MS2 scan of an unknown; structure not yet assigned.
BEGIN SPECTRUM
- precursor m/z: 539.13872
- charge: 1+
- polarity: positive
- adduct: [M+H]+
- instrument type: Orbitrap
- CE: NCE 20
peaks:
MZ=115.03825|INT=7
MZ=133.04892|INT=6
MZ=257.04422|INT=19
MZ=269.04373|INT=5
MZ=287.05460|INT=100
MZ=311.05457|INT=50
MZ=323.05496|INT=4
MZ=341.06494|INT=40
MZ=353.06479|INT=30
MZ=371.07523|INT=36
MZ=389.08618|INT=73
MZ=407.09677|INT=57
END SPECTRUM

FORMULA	C24H26O14
SMILES	O=c1c2cc(O)ccc2oc2cc(O)c(C3OC(CO)C(O)C(O)C3OC3OCC(O)(CO)C3O)c(O)c12
NAME	Sibiricaxanthone B
MAIN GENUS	Polygala
